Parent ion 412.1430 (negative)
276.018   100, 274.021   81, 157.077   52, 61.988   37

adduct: [M+Cl]-
formula: C22H23N3O3
smiles: O=C1Cc2cc(CCCC(=O)Nc3ccccc3N3CCCC3=O)ccc2N1
instrument: Orbitrap ID-X
collision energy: stepped or merged NCE 15/20/60
